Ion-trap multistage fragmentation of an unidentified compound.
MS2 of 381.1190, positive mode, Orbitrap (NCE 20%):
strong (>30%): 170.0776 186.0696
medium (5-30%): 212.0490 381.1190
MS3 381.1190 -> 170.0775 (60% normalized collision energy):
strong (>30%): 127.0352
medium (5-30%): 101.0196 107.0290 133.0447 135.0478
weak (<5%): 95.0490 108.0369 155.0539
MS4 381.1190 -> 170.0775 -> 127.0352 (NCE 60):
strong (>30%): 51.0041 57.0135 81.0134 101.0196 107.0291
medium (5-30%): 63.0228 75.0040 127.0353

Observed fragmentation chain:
C17H19F2N4O2S+ -(C8H9N3O2S)-> C9H10F2N+ -(C2H5N)-> C7H5F2+
Adduct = [M+H]+
Formula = C17H18F2N4O2S
Smiles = O=C(Nc1nnc(C2CCOCC2)s1)NC1CC1c1c(F)cccc1F
